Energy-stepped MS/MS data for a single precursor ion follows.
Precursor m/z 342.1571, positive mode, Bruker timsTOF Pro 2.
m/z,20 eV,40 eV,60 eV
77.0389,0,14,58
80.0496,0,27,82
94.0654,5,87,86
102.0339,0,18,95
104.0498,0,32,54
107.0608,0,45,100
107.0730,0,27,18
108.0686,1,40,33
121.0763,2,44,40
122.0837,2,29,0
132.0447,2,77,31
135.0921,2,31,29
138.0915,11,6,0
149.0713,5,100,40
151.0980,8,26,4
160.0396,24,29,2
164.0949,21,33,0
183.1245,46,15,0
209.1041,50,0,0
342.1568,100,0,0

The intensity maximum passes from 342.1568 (C17H20N5O3+) at low energy to 107.0608 (C6H7N2+) at high energy.
adduct: [M+H]+
fragments: 209.1041 C9H13N4O2+; 183.1245 C8H15N4O+; 160.0396 C9H6NO2+; 151.0980 C7H11N4+; 149.0713 C8H9N2O+; 132.0447 C8H6NO+; 122.0837 C7H10N2+; 121.0763 C7H9N2+
formula: C17H19N5O3
smiles: COC1CN(C(=O)COc2ccccc2C#N)CC1c1cn(C)nn1
